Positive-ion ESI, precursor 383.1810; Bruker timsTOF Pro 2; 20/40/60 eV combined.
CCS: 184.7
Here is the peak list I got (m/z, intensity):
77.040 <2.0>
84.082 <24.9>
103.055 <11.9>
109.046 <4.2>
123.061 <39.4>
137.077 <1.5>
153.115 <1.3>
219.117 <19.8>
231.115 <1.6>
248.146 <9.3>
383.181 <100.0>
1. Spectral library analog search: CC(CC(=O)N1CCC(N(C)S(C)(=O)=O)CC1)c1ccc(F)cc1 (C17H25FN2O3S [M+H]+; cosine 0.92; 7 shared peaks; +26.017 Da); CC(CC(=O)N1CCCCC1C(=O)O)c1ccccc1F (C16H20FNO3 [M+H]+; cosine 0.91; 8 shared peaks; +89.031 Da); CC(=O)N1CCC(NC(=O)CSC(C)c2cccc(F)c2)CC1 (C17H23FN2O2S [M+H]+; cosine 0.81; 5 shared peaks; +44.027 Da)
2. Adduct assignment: [M+H]+
3. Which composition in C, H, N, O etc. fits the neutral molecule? C19H27FN2O3S
4. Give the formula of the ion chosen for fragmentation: C19H28FN2O3S+
5. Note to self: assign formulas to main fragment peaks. 123.061 C8H8F+; 109.046 C7H6F+; 84.082 C5H10N+
6. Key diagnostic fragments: 109.046 = fluorobenzyl, 84.082 = tetrahydropyridinium (piperidine type)
7. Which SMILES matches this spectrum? CC(CC(=O)N1CCC(N2CCS(=O)(=O)CC2)CC1)c1ccccc1F
